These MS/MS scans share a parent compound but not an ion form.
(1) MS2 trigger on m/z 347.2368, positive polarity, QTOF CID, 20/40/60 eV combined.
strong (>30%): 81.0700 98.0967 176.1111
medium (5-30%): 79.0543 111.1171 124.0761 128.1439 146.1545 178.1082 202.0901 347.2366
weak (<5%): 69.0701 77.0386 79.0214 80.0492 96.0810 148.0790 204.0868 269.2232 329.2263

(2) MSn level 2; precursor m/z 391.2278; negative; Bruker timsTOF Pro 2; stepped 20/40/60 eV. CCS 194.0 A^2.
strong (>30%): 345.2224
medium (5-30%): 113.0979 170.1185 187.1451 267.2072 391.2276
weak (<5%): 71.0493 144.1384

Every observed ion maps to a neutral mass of 346.2295 from 347.2368 as [M+H]+, 346.2296 from 391.2278 as [M+HCOO]-.
Neutral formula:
C17H34N2O3S
Exercise: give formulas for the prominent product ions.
from the [M+H]+ precursor, 202.0901 C9H16NO2S+, 176.1111 C8H18NOS+, 146.1545 C8H20NO+, 98.0967 C6H12N+, 81.0700 C6H9+
Structure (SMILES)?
C1CCCC(S(=O)CC)C1NC(=O)NCC(C)(C)C(O)C(C)C
